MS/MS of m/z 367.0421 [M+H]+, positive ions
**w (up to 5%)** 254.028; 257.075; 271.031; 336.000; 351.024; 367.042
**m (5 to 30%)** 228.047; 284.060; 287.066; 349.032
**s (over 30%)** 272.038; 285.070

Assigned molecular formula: C15H14N2O5S2
Annotate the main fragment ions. 349.032 C15H13N2O4S2+, 272.038 C14H10NO3S+, 228.047 C13H10NOS+
Proposed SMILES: c1c(S(=O)(=O)NC)ccc2c1N(C(=O)c1ccc(C(=O)O)s1)CC2
Which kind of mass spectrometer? Bruker timsTOF Pro 2
Energy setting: 20 eV
CCS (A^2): 187.9
